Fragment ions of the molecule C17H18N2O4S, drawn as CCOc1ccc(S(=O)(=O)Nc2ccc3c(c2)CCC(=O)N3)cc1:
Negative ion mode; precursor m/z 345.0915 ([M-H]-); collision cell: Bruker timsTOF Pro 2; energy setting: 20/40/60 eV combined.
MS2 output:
345.092|100
252.091|34
225.080|10
251.083|9
212.072|8
316.051|7
156.997|6
108.022|6
Ion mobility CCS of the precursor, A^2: 187.1
